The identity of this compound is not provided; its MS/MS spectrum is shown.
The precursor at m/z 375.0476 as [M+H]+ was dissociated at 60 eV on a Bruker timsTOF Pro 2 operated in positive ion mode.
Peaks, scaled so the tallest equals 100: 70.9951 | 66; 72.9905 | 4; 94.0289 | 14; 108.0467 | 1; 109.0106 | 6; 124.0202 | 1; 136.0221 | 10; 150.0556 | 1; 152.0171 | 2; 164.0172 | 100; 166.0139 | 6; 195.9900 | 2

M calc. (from [M+H]+): 375.0476 - 1.0073 = 374.0403 Da
With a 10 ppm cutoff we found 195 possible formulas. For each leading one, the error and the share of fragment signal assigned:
C10H11F4N4O5P 0.0 ppm, 100%
C11H11ClF4N4O4 -0.5 ppm, 100%
C14H15FN2O5S2 -0.9 ppm, 100%
C9H7F5N6O5 +1.4 ppm, 100%
C17H14N2O4S2 +2.2 ppm, 100%
No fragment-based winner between C17H14N2O4S2 and C9H7F5N6O5; C17H14N2O4S2 is assigned (+2.2 ppm, RDBE 12).
Identify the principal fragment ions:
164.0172 C8H6NOS+, loss of C9H9NO3S
136.0221 C7H6NS+, loss of C10H9NO4S
94.0289 C5H4NO+, loss of C12H11NO3S2
70.9951 C3H3S+, loss of C14H12N2O4S
The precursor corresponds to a C17H14N2O4S2 species with structure c12ccc(NC(=O)CSCc3csc(-c4ccco4)n3)cc1OCO2.
